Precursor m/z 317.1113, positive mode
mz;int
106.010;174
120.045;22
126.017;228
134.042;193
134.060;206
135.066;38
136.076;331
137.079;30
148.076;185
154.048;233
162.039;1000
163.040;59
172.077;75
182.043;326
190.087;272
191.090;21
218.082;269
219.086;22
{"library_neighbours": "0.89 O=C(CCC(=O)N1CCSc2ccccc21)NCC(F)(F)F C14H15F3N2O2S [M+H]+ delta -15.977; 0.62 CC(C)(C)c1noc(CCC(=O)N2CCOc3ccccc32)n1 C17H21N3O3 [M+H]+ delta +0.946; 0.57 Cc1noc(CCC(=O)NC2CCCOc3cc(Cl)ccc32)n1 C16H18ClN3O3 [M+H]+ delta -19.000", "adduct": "[M+H]+", "formula": "C14H15F3N2O3", "fragments": "218.082 C12H12NO3+, 190.087 C11H12NO2+, 182.043 C6H7F3NO2+", "smiles": "O=C(CCC(=O)N1CCOc2ccccc21)NCC(F)(F)F", "instrument": "Bruker timsTOF Pro 2", "collision_energy": "40 eV", "ccs": "168.1"}
